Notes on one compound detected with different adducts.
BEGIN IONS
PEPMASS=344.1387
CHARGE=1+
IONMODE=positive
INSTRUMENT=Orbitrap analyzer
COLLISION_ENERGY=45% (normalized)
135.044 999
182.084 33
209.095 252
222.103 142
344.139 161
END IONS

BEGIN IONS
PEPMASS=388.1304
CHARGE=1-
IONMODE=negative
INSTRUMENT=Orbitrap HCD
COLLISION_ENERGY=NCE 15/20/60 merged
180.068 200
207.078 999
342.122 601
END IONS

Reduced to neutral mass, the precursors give 343.1314 from 344.1387 as [M+H]+, 343.1322 from 388.1304 as [M+HCOO]-.
Anyone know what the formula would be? C21H17N3O2. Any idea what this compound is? 3-(1H-benzimidazol-2-yl)-N-(1,3-benzodioxol-5-ylmethyl)aniline. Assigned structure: c1cc(NCc2ccc3c(c2)OCO3)cc(-c2nc3ccccc3[nH]2)c1.
